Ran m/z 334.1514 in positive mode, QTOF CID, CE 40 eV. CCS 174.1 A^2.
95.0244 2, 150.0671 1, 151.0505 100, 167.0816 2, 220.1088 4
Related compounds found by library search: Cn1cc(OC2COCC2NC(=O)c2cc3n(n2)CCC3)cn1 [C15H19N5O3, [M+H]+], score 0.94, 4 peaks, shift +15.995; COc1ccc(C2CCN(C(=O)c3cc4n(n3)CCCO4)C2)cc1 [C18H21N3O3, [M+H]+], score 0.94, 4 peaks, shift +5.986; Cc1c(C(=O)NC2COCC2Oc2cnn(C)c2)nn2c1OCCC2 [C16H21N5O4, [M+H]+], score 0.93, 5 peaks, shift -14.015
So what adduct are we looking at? [M+H]+
Theoretical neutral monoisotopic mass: 333.1437
What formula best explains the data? C15H19N5O4
Assigned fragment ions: 220.1088 C11H14N3O2+, 151.0505 C7H7N2O2+
Tentative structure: Cn1cc(OC2COCC2NC(=O)c2cc3n(n2)CCCO3)cn1
